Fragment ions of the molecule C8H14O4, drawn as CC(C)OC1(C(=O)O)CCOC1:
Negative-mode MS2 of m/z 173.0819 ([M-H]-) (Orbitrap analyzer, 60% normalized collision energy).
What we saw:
41.0029 18 C2HO-
43.0185 53 C2H3O-
57.0341 100 C3H5O-
59.0498 33 C3H7O-
